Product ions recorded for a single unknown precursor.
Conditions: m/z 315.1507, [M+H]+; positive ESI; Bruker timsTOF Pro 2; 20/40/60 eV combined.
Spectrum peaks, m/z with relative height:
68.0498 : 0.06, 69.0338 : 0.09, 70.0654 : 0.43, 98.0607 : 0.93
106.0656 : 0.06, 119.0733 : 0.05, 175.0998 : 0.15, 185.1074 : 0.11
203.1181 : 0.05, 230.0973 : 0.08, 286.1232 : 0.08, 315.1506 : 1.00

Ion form [M+H]+; neutral M computed as 315.1507 - 1.0073 = 314.1434.
39 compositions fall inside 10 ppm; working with C18H19FN2O2 (+1.2 ppm; RDBE 10).
Peak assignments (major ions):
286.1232 C17H17FNO2+, loss of CH3N
185.1074 C12H13N2+, loss of C6H7FO2
98.0607 C5H8NO+, loss of C13H12FNO
70.0654 C4H8N+, loss of C14H12FNO2; pyrrolinium (proline/pyrrolidine immonium)
69.0338 C4H5O+, loss of C14H15FN2O
Rough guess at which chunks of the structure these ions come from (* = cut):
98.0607 *C(=O)C1CCNC1
70.0654 *C1CCNC1
Solution: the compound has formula C18H19FN2O2 and SMILES O=C(Nc1cccc(COc2cccc(F)c2)c1)C1CCNC1.
